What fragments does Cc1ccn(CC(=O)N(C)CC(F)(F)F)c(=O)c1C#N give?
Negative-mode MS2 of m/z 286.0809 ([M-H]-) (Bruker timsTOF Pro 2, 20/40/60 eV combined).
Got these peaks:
above 30% of base peak: [132.0330 [C7H4N2O-]	145.0414	173.0365 [C9H5N2O2-]	286.0813 [C12H11F3N3O2-]]
5-30%: [89.0151 [C5HN2-]	104.0388	105.0225 [C6H3NO-]	118.0300 [C7H4NO-]	266.0753 [C12H10F2N3O2-]]
below 5%: [90.0352 [C6H4N-]	117.0470	198.0656	226.0630 [C12H8N3O2-]	246.0691 [C12H9FN3O2-]]
Collision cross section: 158.1
